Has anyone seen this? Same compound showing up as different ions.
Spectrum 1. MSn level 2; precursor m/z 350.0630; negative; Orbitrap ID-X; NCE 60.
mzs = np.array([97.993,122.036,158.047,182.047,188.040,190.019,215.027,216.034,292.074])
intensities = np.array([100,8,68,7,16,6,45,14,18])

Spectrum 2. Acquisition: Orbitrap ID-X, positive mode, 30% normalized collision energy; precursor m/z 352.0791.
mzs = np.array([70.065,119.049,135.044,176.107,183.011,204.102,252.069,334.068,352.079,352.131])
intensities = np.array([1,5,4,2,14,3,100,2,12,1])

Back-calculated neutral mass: 351.0703 from 350.0630 as [M-H]-; 351.0718 from 352.0791 as [M+H]+.
FORMULA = C15H17N3O3S2
FRAGMENTS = from the [M-H]- precursor, 190.019 C9H6N2OS-; 97.993 C3H2N2S-
SMILES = Cc1ccc(C(=O)Nc2nccs2)cc1S(=O)(=O)N1CCCC1
NAME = 4-methyl-3-(1-pyrrolidinylsulfonyl)-N-(1,3-thiazol-2-yl)benzamide
